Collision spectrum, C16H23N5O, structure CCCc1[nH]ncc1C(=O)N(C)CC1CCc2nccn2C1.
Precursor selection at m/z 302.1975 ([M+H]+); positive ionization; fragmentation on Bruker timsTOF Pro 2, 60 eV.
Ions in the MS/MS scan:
80.0374/0.04 <C4H4N2+>
80.0499/0.03 <C5H6N+>
81.0455/0.30 <C4H5N2+>
82.0530/0.03 <C4H6N2+>
82.0656/0.04 <C5H8N+>
83.0608/0.03 <C4H7N2+>
92.0503/0.18 <C6H6N+>
95.0609/0.09 <C5H7N2+>
106.0531/0.04 <C6H6N2+>
107.0616/0.10 <C6H7N2+>
108.0321/0.20
109.0404/0.56 <C5H5N2O+>
109.0766/0.21 <C6H9N2+>
119.0610/0.54 <C7H7N2+>
121.0763/0.22 <C7H9N2+>
123.0920/0.03 <C7H11N2+>
133.0765/0.06 <C8H9N2+>
135.0924/0.37 <C8H11N2+>
137.0716/1.00 <C7H9N2O+>
153.1030/0.04
